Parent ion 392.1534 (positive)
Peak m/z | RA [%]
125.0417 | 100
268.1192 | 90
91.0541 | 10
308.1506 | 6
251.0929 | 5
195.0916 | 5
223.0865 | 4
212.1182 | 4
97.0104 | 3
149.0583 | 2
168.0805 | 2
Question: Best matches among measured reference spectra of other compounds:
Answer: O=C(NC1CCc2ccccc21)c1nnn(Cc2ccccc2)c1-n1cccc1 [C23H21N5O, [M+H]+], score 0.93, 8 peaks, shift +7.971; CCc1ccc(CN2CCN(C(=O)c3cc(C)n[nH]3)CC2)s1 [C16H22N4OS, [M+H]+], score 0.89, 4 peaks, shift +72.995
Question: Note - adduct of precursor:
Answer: [M+H]+
Question: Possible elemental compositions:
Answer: C21H21N5OS (-1.4 ppm), C11H27FN5O5PS (+1.7 ppm), C13H20ClF2N9O (+3.5 ppm); 54 CHNOPSFCl formulas within 5 ppm
Question: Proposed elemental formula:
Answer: C21H21N5OS
Question: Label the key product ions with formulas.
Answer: 268.1192 C14H14N5O+, 125.0417 C7H9S+, 91.0541 C7H7+
Question: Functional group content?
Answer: amide; benzene ring; thiophene
Question: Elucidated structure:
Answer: CCC(NC(=O)c1nnn(Cc2ccccc2)c1-n1cccc1)c1cccs1
Question: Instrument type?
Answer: Orbitrap ID-X
Question: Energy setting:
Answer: NCE 15%
